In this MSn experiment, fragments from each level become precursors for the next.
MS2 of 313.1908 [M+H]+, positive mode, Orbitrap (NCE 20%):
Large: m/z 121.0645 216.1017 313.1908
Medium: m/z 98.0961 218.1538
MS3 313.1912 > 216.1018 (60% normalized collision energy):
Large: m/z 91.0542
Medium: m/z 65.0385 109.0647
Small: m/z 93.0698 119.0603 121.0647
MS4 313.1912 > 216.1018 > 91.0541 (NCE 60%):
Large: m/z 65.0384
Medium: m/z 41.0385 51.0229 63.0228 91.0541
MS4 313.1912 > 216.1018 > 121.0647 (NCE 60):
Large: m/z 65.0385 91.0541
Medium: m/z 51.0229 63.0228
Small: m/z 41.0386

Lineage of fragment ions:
C19H25N2O2+ -(C6H11N)-> C13H14NO2+ -(C6H7NO2)-> C7H7+
C19H25N2O2+ -(C6H11N)-> C13H14NO2+ -(C5H5NO)-> C8H9O+
Question: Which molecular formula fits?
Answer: C19H24N2O2
Question: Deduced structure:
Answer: COc1ccccc1CN1CCCC(COc2ccncc2)C1
